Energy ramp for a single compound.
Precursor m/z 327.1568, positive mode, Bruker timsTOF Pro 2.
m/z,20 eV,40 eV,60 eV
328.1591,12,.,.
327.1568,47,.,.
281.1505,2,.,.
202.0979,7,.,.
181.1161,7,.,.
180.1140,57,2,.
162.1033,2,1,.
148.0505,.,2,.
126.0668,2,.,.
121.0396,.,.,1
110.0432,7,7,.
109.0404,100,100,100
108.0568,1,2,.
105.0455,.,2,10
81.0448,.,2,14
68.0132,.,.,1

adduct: [M+H]+
formula: C16H18N6O2
smiles: CC(C)C(NC(=O)c1cn(C)cn1)c1nc(-c2cccnc2)no1
name: 1-methyl-N-{2-methyl-1-[3-(pyridin-3-yl)-1,2,4-oxadiazol-5-yl]propyl}-1H-imidazole-4-carboxamide
